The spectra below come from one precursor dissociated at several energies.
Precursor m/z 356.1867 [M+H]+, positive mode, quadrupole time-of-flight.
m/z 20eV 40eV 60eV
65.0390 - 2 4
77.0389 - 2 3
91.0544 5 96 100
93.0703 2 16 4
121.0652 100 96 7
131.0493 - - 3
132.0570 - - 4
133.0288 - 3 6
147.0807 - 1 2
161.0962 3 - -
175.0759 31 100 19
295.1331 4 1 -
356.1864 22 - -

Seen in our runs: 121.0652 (C8H9O+) tops the low-energy scan, 91.0544 (C7H7+) tops the high-energy scan.
1. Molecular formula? C21H25NO4
2. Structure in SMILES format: COc1ccccc1CN(CCO)C(=O)c1ccc2c(c1)C(C)(C)CO2
